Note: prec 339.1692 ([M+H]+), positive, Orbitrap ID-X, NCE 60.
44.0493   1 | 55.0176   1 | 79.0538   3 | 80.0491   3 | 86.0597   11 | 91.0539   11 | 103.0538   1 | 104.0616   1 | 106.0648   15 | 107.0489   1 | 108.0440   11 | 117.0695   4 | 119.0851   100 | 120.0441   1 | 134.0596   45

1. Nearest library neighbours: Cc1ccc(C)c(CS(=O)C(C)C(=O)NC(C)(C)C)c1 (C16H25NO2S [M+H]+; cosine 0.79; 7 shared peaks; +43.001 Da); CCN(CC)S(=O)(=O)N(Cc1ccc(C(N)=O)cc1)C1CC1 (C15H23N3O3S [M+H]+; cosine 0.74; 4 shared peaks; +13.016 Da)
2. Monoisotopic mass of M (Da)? 338.1630
3. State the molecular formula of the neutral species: C20H22N2O3
4. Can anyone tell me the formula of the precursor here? C20H23N2O3+
5. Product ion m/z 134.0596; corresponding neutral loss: C12H15NO2
6. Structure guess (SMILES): CNC(=O)C1CN(C(=O)Cc2cc(C)ccc2C)c2ccccc2O1
